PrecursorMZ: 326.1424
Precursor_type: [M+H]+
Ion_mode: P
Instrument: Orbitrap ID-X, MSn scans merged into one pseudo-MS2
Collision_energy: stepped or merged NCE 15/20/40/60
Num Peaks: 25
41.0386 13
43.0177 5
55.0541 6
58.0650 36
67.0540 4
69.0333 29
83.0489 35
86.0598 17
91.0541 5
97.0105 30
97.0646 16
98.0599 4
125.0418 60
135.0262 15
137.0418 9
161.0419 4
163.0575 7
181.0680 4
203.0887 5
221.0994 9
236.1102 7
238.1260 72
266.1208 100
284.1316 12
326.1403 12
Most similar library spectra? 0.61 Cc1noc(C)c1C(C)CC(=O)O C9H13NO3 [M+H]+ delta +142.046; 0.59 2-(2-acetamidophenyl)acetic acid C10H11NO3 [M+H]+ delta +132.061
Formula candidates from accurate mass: C16H23NO4S (+1.1 ppm), C15H21FN3O2P (-1.3 ppm), C16H21ClFN3O (-1.8 ppm), C11H21ClF5N3 (+2.2 ppm), C9H17F6N5O (+4.3 ppm); 20 CHNOPSFCl formulas within 5 ppm
Which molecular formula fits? C16H23NO4S
Identify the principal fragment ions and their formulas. 266.1208 C14H20NO2S+; 238.1260 C13H20NOS+; 125.0418 C7H9S+; 97.0105 C5H5S+; 86.0598 C4H8NO+; 83.0489 C5H7O+; 69.0333 C4H5O+; 58.0650 C3H8N+
Structure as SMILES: C1CC(CNC(=O)C(C)(C)OC(C)=O)(c2ccsc2)CCO1
